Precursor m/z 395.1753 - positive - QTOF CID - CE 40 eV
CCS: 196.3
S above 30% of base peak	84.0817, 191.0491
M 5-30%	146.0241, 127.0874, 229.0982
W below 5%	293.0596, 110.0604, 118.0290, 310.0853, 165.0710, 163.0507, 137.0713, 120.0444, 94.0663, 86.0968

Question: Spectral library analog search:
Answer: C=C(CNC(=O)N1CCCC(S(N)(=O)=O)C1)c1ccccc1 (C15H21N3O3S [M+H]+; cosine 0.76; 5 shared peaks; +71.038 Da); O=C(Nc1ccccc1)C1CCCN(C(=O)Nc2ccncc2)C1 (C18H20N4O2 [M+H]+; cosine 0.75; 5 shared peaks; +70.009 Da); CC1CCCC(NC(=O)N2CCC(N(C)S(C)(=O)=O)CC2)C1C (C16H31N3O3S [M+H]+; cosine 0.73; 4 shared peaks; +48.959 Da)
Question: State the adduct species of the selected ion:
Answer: [M+H]+
Question: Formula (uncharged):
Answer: C18H26N4O4S
Question: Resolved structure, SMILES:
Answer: NC(=O)c1cccc(NC(=O)N2CCCC(S(=O)(=O)NC3CCCC3)C2)c1
Question: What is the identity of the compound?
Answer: N-(3-carbamoylphenyl)-3-(cyclopentylsulfamoyl)piperidine-1-carboxamide
